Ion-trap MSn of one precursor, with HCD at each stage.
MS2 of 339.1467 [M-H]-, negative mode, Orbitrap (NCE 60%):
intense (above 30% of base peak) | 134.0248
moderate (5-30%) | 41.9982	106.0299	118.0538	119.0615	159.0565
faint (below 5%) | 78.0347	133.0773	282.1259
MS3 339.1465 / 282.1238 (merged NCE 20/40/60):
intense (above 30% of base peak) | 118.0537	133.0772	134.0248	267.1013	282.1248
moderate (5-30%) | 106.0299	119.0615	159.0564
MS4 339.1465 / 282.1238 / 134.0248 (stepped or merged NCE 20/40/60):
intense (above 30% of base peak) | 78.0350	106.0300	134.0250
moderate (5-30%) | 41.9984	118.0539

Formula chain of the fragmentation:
C18H19N4O3-, minus C2H3NO gives C16H16N3O2-, minus C9H12N2 gives C7H4NO2-
1. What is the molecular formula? C18H20N4O3
2. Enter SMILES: COc1ccc(NC(=O)Cn2c(C)cc(-c3nnc(C)o3)c2C)cc1
